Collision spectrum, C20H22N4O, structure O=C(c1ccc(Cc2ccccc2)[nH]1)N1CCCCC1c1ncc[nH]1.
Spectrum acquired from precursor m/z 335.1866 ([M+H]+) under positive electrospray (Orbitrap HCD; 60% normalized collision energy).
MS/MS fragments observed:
44.050   6; 69.045   76; 78.034   8; 84.081   100; 91.054   7; 135.092   14; 184.076   23
